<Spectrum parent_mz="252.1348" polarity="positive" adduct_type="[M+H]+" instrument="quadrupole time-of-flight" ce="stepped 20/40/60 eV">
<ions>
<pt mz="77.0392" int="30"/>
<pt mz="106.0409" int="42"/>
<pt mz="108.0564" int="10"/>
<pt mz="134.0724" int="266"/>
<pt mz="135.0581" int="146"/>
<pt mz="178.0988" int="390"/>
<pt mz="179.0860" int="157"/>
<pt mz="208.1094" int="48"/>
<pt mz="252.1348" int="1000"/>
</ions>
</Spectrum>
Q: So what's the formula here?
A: C12H17N3O3
Q: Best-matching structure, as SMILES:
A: CC1Cc2c(C(=O)NC3COC3)n[nH]c2C(C)O1
